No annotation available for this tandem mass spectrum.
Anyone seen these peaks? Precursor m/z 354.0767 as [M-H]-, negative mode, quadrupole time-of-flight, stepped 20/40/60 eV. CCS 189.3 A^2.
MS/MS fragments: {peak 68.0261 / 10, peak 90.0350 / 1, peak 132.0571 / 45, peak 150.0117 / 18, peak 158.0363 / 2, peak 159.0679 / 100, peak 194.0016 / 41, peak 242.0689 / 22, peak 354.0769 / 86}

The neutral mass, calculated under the [M-H]- assumption, is 354.0767 + 1.0073 = 355.0840 Da.
Of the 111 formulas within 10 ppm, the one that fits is C17H14ClN5O2 (+1.1 ppm, RDBE 13).
How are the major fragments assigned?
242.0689 C11H8N5O2-, loss of C6H5Cl
194.0016 C9H5ClNO2-, loss of C8H8N4
159.0679 C8H7N4-, loss of C9H6ClNO2
150.0117 C8H5ClN-, loss of C9H8N4O2
68.0261 C2H2N3-, loss of C15H11ClN2O2
Q: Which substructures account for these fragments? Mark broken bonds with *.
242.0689 *C(=O)NCC(=O)Nc1cccc(-n2cnnc2)c1
194.0016 *C(=O)CNC(=O)c1ccccc1Cl
159.0679 *Nc1cccc(-n2cnnc2)c1
68.0261 *n1cnnc1
What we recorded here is 2-[(2-chlorophenyl)formamido]-N-[3-(4H-1,2,4-triazol-4-yl)phenyl]acetamide, with formula C17H14ClN5O2 and SMILES O=C(CNC(=O)c1ccccc1Cl)Nc1cccc(-n2cnnc2)c1.
